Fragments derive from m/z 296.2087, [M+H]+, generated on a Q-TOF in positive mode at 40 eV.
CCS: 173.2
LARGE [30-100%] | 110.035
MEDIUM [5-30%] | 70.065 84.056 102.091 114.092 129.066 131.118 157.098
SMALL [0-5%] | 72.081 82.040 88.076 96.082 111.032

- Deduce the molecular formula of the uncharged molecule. C14H25N5O2
- Give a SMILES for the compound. CC(C)(C)n1nccc1NC(=O)NCC1CNCCCO1
